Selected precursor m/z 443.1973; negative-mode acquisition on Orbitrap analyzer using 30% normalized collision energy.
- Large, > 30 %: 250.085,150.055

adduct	[M-H]-
formula	C27H28N2O4
smiles	CCOc1ccc(C(CNC(=O)c2cccc(OC)c2)c2c[nH]c3ccccc23)cc1OC
